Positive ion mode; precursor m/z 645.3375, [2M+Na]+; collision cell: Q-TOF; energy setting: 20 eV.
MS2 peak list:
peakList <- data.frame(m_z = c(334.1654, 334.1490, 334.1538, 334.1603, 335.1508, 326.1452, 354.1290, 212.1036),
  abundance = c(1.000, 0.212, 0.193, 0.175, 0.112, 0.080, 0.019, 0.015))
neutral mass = 311.1746
precursor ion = C34H42N10NaO2+
formula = C17H21N5O
rdbe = 10
groups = amide; pyridine; pyrrolidine
smiles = O=C(c1cn(Cc2cccnc2)nn1)N1CCC2CCCCC21
